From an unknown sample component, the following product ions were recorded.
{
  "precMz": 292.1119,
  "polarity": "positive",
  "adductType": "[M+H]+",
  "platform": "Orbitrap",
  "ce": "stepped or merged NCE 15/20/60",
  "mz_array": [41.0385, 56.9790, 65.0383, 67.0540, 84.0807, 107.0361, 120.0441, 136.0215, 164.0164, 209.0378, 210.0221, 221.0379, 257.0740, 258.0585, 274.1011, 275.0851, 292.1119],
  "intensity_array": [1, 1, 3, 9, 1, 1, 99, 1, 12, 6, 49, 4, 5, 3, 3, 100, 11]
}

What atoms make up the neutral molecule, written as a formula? C14H17N3O2S
Q: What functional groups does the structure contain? amide, primary amine, furan, thiazole
Compound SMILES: Cc1ccc(-c2nc(C(=O)NCC(N)C3CC3)cs2)o1
